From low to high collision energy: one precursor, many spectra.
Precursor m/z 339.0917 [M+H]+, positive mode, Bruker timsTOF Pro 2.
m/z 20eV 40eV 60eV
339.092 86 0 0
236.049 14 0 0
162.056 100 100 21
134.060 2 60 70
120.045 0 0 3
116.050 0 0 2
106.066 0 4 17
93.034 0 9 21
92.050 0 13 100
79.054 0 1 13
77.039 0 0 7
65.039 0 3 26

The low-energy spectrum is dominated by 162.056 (C9H8NO2+), the high-energy spectrum by 92.050 (C6H6N+).
Q: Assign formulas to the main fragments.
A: 162.056 C9H8NO2+, 134.060 C8H8NO+, 106.066 C7H8N+, 92.050 C6H6N+, 79.054 C6H7+
Q: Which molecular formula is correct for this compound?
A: C17H14N4O2S
Q: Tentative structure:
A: CC(=O)Nc1cccc(C(=O)Nc2nc(-c3ccccc3)ns2)c1
